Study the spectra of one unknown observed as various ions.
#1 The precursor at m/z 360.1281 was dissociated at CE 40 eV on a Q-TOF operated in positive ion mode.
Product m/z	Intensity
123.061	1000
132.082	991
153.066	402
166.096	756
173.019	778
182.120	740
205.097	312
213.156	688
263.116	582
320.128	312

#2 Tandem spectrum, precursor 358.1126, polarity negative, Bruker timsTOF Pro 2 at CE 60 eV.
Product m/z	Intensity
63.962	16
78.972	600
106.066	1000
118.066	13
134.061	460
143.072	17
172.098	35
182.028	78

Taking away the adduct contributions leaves 359.1208 from 360.1281 as [M+H]+; 359.1199 from 358.1126 as [M-H]-.
1. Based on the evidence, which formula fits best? C16H22FNO5S
2. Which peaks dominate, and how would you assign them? from the [M+H]+ precursor, 123.061 C8H8F+
3. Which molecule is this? 3-[(2-fluoro-4-methylphenyl)methanesulfonamido]-2-(oxan-4-yl)propanoic acid
4. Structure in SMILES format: C1CC(C(CNS(=O)(=O)Cc2ccc(C)cc2F)C(=O)O)CCO1
